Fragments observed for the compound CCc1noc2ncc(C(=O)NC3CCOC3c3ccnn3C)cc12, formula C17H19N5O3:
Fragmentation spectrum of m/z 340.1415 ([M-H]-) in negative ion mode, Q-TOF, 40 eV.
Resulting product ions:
s [>30%]: 118.017, 132.033, 146.012. m [5-30%]: 91.030 [C5H3N2-], 120.045 [C7H6NO-], 134.012, 135.020, 146.049, 172.016 [C8H2N3O2-], 186.031 [C9H4N3O2-], 200.046 [C10H6N3O2-], 285.100.
Ion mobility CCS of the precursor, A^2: 188.6
